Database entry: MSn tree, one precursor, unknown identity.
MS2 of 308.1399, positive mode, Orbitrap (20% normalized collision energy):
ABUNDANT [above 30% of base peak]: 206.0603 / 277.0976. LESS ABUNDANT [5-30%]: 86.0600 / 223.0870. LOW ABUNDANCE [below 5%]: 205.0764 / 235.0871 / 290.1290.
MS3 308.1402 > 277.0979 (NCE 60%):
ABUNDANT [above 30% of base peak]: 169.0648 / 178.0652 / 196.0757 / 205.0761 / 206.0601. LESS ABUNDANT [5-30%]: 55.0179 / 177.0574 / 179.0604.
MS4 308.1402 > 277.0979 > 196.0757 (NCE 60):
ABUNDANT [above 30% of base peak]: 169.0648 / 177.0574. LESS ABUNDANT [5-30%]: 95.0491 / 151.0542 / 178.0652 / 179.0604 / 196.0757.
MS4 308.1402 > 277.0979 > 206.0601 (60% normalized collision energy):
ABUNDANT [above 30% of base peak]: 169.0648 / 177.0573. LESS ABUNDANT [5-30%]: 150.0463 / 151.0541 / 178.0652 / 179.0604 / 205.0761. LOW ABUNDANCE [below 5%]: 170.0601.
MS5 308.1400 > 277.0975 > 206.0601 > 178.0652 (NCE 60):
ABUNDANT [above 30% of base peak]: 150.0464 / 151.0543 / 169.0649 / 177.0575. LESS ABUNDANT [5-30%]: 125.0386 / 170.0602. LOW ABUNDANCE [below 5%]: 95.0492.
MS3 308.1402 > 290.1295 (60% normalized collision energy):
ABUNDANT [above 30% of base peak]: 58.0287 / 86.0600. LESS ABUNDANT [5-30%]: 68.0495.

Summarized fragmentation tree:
C18H18N3O2+ -(CH5N)-> C17H13N2O2+ -(C4H3NO)-> C13H10NO+
C18H18N3O2+ -(CH5N)-> C17H13N2O2+ -(C3H5NO)-> C14H8NO+ -(CO)-> C13H8N+
C18H18N3O2+ -(H2O)-> C18H16N3O+
1. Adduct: [M+H]+
2. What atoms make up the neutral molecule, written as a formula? C18H17N3O2
3. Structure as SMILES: CNC(=O)CCNC(=O)c1ccccc1-c1ccccc1C#N
